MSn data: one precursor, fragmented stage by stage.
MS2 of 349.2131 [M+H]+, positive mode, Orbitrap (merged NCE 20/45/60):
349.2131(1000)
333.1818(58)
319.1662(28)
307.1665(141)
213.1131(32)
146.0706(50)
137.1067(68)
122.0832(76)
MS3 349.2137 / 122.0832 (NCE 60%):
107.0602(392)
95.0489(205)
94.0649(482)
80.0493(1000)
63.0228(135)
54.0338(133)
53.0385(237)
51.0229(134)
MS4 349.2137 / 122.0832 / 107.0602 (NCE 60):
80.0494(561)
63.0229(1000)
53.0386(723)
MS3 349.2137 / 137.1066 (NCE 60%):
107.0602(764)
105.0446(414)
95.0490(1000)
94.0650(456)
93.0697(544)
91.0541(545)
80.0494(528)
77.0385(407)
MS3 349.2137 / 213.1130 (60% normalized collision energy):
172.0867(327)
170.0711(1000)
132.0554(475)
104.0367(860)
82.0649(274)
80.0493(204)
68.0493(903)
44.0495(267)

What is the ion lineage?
C20H25N6+, minus C13H15N4 gives C7H10N2+, minus CH3 gives C6H7N2+
C20H25N6+, minus C12H12N4 gives C8H13N2+
C20H25N6+, minus C8H12N2 gives C12H13N4+
Question: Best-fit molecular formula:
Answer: C20H24N6
Question: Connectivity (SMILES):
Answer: CC(C)(C)c1ccc(N2CC3CN(c4ccc(C#N)nc4)CC3C2)nn1
